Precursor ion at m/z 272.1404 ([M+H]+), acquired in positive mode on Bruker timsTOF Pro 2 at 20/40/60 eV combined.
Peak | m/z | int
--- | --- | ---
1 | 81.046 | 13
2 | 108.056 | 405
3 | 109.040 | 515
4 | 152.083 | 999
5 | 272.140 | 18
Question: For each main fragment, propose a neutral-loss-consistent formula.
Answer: 152.083 C7H10N3O+, 109.040 C5H5N2O+, 108.056 C5H6N3+
Question: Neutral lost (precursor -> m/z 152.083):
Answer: C8H8O
Question: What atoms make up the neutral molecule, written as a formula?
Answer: C15H17N3O2
Question: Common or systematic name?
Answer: 5-methyl-4-(1-methyl-1H-pyrazole-3-carbonyl)-2,3,4,5-tetrahydro-1,4-benzoxazepine
Question: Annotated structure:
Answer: C1(C)c2ccccc2OCCN1C(=O)c1ccn(C)n1
